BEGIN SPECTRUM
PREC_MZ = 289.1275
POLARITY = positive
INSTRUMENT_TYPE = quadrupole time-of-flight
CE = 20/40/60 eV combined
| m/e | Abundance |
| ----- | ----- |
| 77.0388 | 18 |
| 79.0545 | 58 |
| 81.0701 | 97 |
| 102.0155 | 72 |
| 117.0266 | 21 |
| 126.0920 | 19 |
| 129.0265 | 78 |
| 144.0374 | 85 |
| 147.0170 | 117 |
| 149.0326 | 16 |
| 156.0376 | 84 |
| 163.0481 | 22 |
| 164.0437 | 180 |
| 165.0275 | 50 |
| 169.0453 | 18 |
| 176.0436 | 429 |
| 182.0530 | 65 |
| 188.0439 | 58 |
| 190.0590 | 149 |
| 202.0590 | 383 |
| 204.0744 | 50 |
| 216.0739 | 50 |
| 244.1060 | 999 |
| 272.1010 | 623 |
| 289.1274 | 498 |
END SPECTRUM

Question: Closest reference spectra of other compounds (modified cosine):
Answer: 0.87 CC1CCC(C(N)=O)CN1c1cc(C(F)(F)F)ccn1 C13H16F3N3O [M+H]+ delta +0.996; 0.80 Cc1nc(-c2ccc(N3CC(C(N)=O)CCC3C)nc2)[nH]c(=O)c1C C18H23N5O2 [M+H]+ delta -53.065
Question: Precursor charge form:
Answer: [M+H]+
Question: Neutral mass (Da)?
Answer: 288.1198
Question: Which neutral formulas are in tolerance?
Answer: C12H15F3N4O (+1.5 ppm), C10H12N10O (+2.3 ppm), C9H16F4N4O2 (-2.5 ppm), C12H18F2N4S (-6.2 ppm), C9H16N6O5 (+7.0 ppm); 29 CHNOPSFCl formulas within 10 ppm
Question: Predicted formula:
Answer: C12H15F3N4O
Question: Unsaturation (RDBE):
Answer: 6
Question: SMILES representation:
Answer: CC1CCC(C(N)=O)CN1c1nccc(C(F)(F)F)n1
